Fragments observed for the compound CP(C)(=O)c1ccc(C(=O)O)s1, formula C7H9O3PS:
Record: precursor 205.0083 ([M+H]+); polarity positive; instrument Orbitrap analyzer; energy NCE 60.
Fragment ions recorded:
Big peaks [> 30 %]: 95.0253
Mid-size peaks [5–30 %]: 47.0043 [CH4P+]; 48.9836; 110.9896 [C5H3OS+]
Small peaks [≤ 5 %]: 46.9680; 82.9947 [C4H3S+]
